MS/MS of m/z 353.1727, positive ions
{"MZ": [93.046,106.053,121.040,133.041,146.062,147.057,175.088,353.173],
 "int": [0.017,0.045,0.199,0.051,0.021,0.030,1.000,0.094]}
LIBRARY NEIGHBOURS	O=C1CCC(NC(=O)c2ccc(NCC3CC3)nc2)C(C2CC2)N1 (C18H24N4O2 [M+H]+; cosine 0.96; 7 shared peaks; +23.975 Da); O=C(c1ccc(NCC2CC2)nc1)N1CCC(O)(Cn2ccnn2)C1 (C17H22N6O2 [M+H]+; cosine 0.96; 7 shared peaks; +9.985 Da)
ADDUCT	[M+H]+
FORMULA	C18H20N6O2
NAME	6-[(cyclopropylmethyl)amino]-N-{2-[5-(furan-2-yl)-4H-1,2,4-triazol-3-yl]ethyl}pyridine-3-carboxamide
SMILES	O=C(NCCc1nnc(-c2ccco2)[nH]1)c1ccc(NCC2CC2)nc1
INSTRUMENT	Bruker timsTOF Pro 2
COLLISION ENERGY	stepped 20/40/60 eV
CCS	193.2
